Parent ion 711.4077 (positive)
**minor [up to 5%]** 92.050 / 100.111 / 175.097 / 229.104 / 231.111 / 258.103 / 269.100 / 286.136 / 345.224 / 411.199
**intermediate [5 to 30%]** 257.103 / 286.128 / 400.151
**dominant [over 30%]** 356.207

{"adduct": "[2M+H]+", "neutral_mass": "355.2008", "formula": "C19H25N5O2", "fragments": "356.207 C19H26N5O2+, 286.128 C14H16N5O2+, 257.103 C13H13N4O2+", "groups": "amide; lactam; pyridine; pyrazole", "name": "5-oxo-1-(pentan-3-yl)-N-{1-[(pyridin-2-yl)methyl]-1H-pyrazol-4-yl}pyrrolidine-3-carboxamide", "smiles": "CCC(CC)N1CC(C(=O)Nc2cnn(Cc3ccccn3)c2)CC1=O", "instrument": "Bruker timsTOF Pro 2", "collision_energy": "20/40/60 eV combined", "ccs": "266.4"}
